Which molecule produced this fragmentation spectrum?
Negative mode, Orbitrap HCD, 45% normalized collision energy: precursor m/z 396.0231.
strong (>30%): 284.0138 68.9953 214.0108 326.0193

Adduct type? [M-H]-
What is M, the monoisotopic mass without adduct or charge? 397.0304
What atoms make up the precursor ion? C16H9ClF6NO2-
Annotated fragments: 326.0193 C15H8ClF3NO2-, 68.9953 CF3-
Assign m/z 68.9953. CF3-
Product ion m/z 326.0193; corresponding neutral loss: CHF3
Formula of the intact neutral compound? C16H10ClF6NO2
Degree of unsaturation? 9
Predicted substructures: amide; alcohol; benzene ring; trifluoromethyl; aryl chloride
Any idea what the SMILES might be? O=C(Nc1ccc(C(O)(C(F)(F)F)C(F)(F)F)cc1)c1ccccc1Cl
